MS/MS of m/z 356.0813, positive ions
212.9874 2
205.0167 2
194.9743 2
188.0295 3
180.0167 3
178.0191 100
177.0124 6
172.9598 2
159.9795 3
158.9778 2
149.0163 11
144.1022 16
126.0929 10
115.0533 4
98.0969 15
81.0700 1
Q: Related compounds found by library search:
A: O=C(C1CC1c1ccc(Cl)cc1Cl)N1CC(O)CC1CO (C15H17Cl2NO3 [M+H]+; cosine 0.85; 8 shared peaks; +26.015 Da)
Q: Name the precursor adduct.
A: [M+H]+
Q: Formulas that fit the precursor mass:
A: C17H19Cl2NO3 (-0.5 ppm), C10H15ClF5N3O3 (+5.1 ppm), C8H17F4N5O2S2 (-5.5 ppm), C13H14ClF4N3O2 (+8.3 ppm), C10H11FN9O3P (+9.5 ppm); 113 CHNOPSFCl formulas within 10 ppm
Q: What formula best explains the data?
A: C17H19Cl2NO3
Q: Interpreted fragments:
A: 177.0124 C10H6ClO+, 149.0163 C9H6Cl+, 144.1022 C7H14NO2+, 126.0929 C7H12NO+, 115.0533 C9H7+, 98.0969 C6H12N+
Q: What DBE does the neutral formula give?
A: 8
Q: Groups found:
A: carboxylic acid, amide, benzene ring, piperidine, aryl chloride
Q: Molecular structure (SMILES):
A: c1(Cl)cc(Cl)ccc1C1CC1C(=O)N1CC(C(=O)O)CCC1C
Q: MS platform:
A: Bruker timsTOF Pro 2
Q: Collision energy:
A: 40 eV
Q: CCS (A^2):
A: 181.8
